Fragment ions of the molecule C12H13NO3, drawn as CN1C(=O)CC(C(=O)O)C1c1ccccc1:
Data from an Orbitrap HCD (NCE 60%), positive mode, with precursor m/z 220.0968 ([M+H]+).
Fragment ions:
|MZ|relative abundance [%]|annotation|
|---:|---:|---:|
|143.0490|17|C10H7O+|
|133.0646|2|C9H9O+|
|120.0806|13|C8H10N+|
|117.0696|50|C9H9+|
|115.0540|100|C9H7+|
|105.0696|3|C8H9+|
|91.0539|23|C7H7+|
|58.0285|98|C2H4NO+|
|42.0337|4|C2H4N+|
